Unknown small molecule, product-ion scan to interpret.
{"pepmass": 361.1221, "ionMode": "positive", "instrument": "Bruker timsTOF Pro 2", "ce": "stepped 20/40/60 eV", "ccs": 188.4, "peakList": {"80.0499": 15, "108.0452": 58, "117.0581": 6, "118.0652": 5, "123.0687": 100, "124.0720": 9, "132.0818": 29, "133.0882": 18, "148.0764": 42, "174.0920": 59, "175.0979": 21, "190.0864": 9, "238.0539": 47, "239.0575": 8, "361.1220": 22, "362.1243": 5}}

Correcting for [M+H]+, the parent compound comes out at 361.1221 - 1.0073 = 360.1148 Da.
Taking C18H20N2O4S from the 107 candidates at 10 ppm (+1.2 ppm error, RDBE 10).
Here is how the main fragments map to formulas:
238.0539 C11H12NO3S+, loss of C7H9NO
174.0920 C11H12NO+, loss of C7H9NO3S
148.0764 C9H10NO+, loss of C9H11NO3S
123.0687 C7H9NO+, loss of C11H12NO3S
108.0452 C6H6NO+, loss of C12H15NO3S
These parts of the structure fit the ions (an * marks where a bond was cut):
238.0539 *S(=O)(=O)c1ccc2c(c1)CCCN2C(C)=O
174.0920 *c1ccc2c(c1)CCCN2C(C)=O
123.0687 *Nc1ccccc1OC
108.0452 *Nc1ccccc1O*
What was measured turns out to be c12cc(S(=O)(=O)Nc3ccccc3OC)ccc1N(C(C)=O)CCC2, i.e. C18H20N2O4S.
